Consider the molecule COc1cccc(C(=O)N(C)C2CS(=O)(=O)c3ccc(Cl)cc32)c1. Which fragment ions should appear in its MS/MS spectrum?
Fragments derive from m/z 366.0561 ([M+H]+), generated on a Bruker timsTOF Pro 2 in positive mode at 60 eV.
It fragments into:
> 30 %: 77.039 [C6H5+], 92.027, 107.050 [C7H7O+], 135.045 [C8H7O2+]. 5–30 %: 79.055 [C6H7+]. ≤ 5 %: 94.041, 101.037 [C8H5+], 102.047 [C8H6+].
